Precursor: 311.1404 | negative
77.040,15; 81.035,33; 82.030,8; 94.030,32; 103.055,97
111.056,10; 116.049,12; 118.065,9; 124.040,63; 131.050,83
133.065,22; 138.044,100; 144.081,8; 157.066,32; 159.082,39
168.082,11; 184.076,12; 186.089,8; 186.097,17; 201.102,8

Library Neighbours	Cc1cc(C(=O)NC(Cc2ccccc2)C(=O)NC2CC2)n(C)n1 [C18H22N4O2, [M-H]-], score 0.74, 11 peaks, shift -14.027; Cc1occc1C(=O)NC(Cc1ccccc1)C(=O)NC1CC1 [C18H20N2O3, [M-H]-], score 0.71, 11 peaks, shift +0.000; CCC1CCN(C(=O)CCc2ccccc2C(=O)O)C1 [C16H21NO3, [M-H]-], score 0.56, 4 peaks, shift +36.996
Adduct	[M-H]-
Formula	C18H20N2O3
Groups	amide, benzene ring, furan
Smiles	Cc1ccoc1C(=O)NC(Cc1ccccc1)C(=O)NC1CC1
Instrument	Bruker timsTOF Pro 2
Collision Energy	40 eV
Ccs	176.8
